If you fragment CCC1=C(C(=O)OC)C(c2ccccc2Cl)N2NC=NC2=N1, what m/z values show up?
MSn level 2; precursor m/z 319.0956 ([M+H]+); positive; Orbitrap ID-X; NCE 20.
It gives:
- STRONG (over 30%): 287.070 [C14H12ClN4O+]; 319.096 [C15H16ClN4O2+]
- MEDIUM (5 to 30%): 180.984; 203.026 [C12H8ClO+]; 251.093 [C14H11N4O+]
- WEAK (up to 5%): 156.093 [C12H12+]
